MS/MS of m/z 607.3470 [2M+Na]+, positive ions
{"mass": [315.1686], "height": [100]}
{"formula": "C16H24N2O3", "instrument": "Bruker timsTOF Pro 2", "collision_energy": "60 eV", "ccs": "246.9"}
